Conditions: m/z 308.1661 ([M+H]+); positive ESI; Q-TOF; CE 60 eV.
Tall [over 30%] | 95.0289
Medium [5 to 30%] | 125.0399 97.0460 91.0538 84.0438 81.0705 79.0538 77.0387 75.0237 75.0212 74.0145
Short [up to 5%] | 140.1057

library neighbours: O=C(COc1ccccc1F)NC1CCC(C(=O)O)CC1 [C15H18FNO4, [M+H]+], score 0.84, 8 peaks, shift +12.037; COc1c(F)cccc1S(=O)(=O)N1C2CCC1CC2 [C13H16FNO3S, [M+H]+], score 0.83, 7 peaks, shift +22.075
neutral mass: 307.1584
formula: C17H22FNO3
rdbe: 7
groups: amide, benzene ring, aryl fluoride
smiles: O=C(COc1cccc(F)c1)N1CC(CC2CCOCC2)C1
